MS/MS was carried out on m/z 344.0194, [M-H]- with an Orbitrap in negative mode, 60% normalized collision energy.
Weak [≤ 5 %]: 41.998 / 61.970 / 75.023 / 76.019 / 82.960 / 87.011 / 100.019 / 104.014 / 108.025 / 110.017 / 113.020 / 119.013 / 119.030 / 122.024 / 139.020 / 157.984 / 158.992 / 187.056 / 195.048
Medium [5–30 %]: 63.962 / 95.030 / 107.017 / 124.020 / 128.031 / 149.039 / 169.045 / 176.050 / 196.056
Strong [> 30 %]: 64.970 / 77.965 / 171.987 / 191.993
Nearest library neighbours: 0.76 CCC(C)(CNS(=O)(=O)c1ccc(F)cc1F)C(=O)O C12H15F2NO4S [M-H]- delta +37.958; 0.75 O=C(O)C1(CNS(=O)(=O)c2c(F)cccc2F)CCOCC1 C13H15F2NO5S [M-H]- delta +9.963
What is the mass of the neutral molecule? 345.0283
What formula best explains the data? C14H10F3NO4S
Top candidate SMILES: O=C(O)c1ccc(F)c(CNS(=O)(=O)c2ccc(F)cc2F)c1
